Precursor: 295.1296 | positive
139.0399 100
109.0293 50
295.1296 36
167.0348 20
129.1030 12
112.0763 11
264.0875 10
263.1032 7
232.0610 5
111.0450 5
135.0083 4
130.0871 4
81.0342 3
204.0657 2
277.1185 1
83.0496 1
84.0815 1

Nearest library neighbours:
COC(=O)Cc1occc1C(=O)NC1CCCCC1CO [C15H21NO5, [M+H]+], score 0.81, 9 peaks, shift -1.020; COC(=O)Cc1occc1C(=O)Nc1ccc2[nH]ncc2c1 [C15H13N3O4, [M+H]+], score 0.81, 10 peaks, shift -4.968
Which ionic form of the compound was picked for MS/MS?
[M+H]+
Elemental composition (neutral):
C14H18N2O5
Fragment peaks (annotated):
167.0348 C8H7O4+; 139.0399 C7H7O3+; 109.0293 C6H5O2+
The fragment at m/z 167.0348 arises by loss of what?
C6H12N2O
SMILES:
COC(=O)Cc1occc1C(=O)NC1CCC(=O)N(C)C1
Instrument:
Bruker timsTOF Pro 2
Energy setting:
stepped 20/40/60 eV
